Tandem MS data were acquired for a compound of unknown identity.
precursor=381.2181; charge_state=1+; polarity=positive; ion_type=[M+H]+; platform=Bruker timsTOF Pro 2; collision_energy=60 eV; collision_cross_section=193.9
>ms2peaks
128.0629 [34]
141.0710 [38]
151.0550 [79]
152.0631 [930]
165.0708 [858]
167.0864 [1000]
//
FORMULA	C23H28N2O3
SMILES	COC(=O)C1CCN(C(=O)CN(C)C(c2ccccc2)c2ccccc2)CC1
NAME	methyl 1-{2-[(diphenylmethyl)(methyl)amino]acetyl}piperidine-4-carboxylate
